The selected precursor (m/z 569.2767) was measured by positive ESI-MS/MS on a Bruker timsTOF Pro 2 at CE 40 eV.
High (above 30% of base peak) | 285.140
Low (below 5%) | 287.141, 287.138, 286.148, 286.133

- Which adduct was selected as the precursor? [2M+H]+
- What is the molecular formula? C14H18F2N2O2
- Identify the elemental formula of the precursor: C28H37F4N4O4+
